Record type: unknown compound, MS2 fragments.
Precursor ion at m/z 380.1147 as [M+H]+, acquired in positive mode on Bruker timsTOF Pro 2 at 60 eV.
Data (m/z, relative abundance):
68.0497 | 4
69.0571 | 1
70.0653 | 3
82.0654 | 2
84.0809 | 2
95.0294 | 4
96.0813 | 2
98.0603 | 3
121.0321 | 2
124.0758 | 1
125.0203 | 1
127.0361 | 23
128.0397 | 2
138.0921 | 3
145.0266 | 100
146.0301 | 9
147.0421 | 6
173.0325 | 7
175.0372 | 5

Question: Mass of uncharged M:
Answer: 379.1065
Question: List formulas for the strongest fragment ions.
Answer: 175.0372 C8H6F3O+, 147.0421 C7H6F3+, 145.0266 C7H4F3+
Question: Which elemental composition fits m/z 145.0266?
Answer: C7H4F3+
Question: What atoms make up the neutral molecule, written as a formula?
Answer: C16H20F3NO4S
Question: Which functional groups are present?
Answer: amide; benzene ring; trifluoromethyl
Question: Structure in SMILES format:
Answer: CC(CS(C)(=O)=O)N(C(=O)COc1ccc(C(F)(F)F)cc1)C1CC1
Question: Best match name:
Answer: N-cyclopropyl-N-(1-methanesulfonylpropan-2-yl)-2-[4-(trifluoromethyl)phenoxy]acetamide
